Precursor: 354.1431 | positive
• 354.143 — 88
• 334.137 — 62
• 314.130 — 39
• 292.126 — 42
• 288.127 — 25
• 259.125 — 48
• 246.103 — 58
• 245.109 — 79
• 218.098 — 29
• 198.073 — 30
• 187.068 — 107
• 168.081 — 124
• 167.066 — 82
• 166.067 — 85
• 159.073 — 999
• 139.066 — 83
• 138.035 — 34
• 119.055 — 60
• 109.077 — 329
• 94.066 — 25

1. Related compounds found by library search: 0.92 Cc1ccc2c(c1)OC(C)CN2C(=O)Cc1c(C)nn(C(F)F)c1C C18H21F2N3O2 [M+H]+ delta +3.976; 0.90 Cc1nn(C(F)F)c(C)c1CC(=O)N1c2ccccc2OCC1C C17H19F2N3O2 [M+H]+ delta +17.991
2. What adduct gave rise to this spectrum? [M+H]+
3. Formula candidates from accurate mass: C18H22F2NO2P (+0.6 ppm), C17H18F3N3O2 (+2.0 ppm), C15H15N9O2 (+2.7 ppm); 67 CHNOPSFCl formulas within 10 ppm
4. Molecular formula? C17H18F3N3O2
5. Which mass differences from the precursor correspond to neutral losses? FH (hydrogen fluoride) to 334.137
6. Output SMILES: Cc1nn(C(F)F)c(C)c1CC(=O)N1CC(C)Oc2cc(F)ccc21
7. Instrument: Bruker timsTOF Pro 2
8. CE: 40 eV
9. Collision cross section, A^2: 181.3
